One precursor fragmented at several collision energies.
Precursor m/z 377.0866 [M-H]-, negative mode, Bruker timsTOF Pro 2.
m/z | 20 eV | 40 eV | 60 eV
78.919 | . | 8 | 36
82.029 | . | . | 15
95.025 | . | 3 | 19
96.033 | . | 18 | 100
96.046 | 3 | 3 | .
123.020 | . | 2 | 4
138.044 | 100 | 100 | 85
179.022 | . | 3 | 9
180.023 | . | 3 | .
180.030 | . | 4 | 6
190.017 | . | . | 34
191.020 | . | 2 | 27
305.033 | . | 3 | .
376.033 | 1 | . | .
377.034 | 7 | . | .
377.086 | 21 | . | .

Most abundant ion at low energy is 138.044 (C6H6N2O2-); at high energy it is 96.033 (C4H4N2O-).
Annotate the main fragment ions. 138.044 C6H6N2O2-; 96.033 C4H4N2O-; 95.025 C4H3N2O-; 82.029 C4H4NO-; 78.919 Br-. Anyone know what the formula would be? C18H23BrN2O2. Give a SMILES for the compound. Cc1cc(CC(=O)NC(C)(CC(C)C)c2cccc(Br)c2)no1. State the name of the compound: N-[2-(3-bromophenyl)-4-methylpentan-2-yl]-2-(5-methyl-1,2-oxazol-3-yl)acetamide.
